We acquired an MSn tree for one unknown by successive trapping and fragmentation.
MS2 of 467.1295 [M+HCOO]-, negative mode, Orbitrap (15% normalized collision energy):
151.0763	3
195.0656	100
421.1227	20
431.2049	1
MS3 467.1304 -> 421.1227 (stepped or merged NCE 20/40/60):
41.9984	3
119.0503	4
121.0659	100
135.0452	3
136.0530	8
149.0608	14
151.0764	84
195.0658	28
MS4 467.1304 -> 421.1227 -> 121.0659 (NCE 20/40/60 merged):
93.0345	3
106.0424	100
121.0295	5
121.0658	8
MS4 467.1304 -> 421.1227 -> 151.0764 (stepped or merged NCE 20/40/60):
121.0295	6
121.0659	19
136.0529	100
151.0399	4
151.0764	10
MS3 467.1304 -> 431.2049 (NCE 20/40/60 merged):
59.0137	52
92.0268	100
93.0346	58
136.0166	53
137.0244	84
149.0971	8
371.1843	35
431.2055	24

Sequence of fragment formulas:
C20H23N2O11- -(CH2O2)-> C19H21N2O9- -(C11H12N2O8)-> C8H9O-
C20H23N2O11- -(CH2O2)-> C19H21N2O9- -(C10H10N2O7)-> C9H11O2-
FORMULA: C19H22N2O9
CLASS: Nucleosides, nucleotides, and analogues / Pyrimidine nucleosides
NAME: kipukasin E
SMILES: c1(C)cc(OC)cc(OC)c1C(=O)OC1C(O)C(CO)OC1n1ccc(=O)[nH]c1=O
